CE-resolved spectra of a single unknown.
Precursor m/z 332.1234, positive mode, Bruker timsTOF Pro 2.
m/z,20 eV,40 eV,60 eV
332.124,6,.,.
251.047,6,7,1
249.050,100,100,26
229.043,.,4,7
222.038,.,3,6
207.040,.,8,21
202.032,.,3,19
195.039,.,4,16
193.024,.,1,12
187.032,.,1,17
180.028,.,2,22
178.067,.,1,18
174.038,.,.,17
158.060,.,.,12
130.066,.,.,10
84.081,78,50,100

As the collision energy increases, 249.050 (C12H10FN2OS+) gives way to 84.081 (C5H10N+) as the dominant ion.
Which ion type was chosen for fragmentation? [M+H]+
Main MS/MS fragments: 249.050 C12H10FN2OS+, 207.040 C10H8FN2S+, 193.024 C9H6FN2S+, 187.032 C10H7N2S+, 84.081 C5H10N+
Which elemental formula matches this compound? C17H18FN3OS
Molecular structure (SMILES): O=C1CCc2cc(-c3csc(C4CCCCN4)n3)c(F)cc2N1
